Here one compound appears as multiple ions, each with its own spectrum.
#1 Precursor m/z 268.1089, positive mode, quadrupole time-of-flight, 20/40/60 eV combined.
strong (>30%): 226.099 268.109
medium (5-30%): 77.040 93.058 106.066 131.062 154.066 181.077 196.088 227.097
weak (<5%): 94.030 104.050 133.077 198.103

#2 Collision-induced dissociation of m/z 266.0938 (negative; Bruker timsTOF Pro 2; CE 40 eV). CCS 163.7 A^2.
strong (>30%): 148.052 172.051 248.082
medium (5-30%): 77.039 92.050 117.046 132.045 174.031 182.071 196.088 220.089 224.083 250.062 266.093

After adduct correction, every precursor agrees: 267.1016 from 268.1089 as [M+H]+, 267.1011 from 266.0938 as [M-H]-.
1. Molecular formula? C15H13N3O2
2. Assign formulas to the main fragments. from the [M+H]+ precursor, 226.099 C13H12N3O+; 198.103 C12H12N3+; 196.088 C12H10N3+; 181.077 C12H9N2+; 77.040 C6H5+
3. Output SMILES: c1(-c2ccoc2)cc(NC(C)=O)n(-c2ccccc2)n1
